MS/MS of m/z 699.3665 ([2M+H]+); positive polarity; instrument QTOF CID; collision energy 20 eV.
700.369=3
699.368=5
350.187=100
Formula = C21H23N3O2
Fragments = 350.187 C21H24N3O2+
